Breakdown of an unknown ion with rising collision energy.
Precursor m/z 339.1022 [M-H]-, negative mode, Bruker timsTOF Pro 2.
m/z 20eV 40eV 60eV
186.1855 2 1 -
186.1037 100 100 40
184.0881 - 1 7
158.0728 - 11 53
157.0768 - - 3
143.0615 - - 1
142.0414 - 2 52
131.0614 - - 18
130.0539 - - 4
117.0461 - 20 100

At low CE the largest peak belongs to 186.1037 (C11H12N3-); by high CE, 117.0461 (C7H5N2-) is largest.
- Fragment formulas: 186.1037 C11H12N3-; 158.0728 C9H8N3-; 142.0414 C8H4N3-; 131.0614 C8H7N2-; 117.0461 C7H5N2-
- Best-fit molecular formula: C18H17ClN4O
- Report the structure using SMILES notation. O=C(Nc1cccc(Cl)c1)N1CCCC1c1nc2ccccc2[nH]1
- Annotated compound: 2-(1H-1,3-benzodiazol-2-yl)-N-(3-chlorophenyl)pyrrolidine-1-carboxamide
